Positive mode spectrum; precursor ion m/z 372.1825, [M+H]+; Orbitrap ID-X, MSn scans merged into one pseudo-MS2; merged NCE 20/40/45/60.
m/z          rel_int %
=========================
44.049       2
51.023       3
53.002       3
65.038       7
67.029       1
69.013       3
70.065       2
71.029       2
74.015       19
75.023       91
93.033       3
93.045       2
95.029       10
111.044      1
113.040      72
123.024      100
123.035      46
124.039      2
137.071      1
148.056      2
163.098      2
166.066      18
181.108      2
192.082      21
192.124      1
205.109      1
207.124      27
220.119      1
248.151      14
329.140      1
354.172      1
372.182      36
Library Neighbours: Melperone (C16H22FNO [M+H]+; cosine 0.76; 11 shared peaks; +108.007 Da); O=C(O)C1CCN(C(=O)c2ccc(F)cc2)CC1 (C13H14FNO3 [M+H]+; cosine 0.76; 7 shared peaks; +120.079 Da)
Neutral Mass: 371.1758
Candidate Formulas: C12H30N5O4PS (-1.0 ppm), C19H22FN5O2 (-1.4 ppm), C10H24F2N9O2P (-1.7 ppm), C20H26N3O2P (-2.8 ppm); 29 CHNOPSFCl formulas within 5 ppm
Formula: C19H22FN5O2
Fragments: 248.151 C12H18N5O+, 207.124 C10H15N4O+, 192.082 C11H11FNO+, 166.066 C9H9FNO+, 123.024 C7H4FO+, 95.029 C6H4F+, 75.023 C6H3+, 53.002 C3HO+
Groups: amide, benzene ring, piperazine, morpholine, pyrimidine, aryl fluoride
Smiles: O=C(c1cccc(F)c1)N1CCN(c2cc(N3CCOCC3)ncn2)CC1
